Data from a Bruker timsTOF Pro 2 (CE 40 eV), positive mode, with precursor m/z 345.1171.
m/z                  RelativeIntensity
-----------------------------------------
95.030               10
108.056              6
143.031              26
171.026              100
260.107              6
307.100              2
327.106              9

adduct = [M+H]+
candidate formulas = C14H15F3N4O3 (+0.6 ppm), C11H25ClN4O2S2 (-2.7 ppm), C17H14F2N4O2 (+3.9 ppm), C10H20N2O11 (+9.0 ppm); 83 CHNOPSFCl formulas within 10 ppm
formula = C17H14F2N4O2
groups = amide, benzene ring
smiles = Cn1cnnc1-c1ccccc1NC(=O)c1cccc(OC(F)F)c1
